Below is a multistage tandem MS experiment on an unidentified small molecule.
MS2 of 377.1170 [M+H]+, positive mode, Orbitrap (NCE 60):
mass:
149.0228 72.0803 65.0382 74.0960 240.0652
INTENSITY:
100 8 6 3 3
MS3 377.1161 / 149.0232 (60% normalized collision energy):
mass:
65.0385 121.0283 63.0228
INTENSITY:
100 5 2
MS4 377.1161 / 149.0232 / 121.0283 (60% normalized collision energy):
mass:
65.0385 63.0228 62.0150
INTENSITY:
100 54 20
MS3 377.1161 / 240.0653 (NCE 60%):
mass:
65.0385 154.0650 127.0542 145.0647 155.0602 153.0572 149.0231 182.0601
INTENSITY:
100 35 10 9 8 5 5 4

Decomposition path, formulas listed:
C18H21N2O5S+, minus C10H16N2O2S gives C8H5O3+, minus CO gives C7H5O2+
C18H21N2O5S+, minus C4H11NO2S gives C14H10NO3+
Q: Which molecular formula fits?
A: C18H20N2O5S
Q: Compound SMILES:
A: CCN(CC)S(=O)(=O)c1ccc(NC(=O)c2ccc3c(c2)OCO3)cc1
